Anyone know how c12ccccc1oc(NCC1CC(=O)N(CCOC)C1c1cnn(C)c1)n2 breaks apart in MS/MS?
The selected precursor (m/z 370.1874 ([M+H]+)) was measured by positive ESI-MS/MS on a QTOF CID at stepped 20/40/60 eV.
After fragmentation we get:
77.039,"0.04" 80.050,"0.03" 94.066,"0.08" 95.061,"0.10" 119.061,"0.03"
121.077,"0.39" 133.077,"0.24" 135.092,"0.04" 142.087,"0.21" 147.056,"0.85"
149.072,"0.26" 154.087,"0.74" 161.072,"0.11" 176.119,"0.03" 192.114,"0.23"
204.114,"0.34" 224.140,"0.69" 236.140,"0.33" 295.119,"0.30" 370.188,"1.00"
